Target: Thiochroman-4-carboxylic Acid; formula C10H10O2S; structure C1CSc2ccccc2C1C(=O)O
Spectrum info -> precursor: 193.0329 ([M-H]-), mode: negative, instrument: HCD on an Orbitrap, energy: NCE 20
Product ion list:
> 30 %: 149.0427. 5–30 %: 163.0220 / 135.0271 / 147.0272.
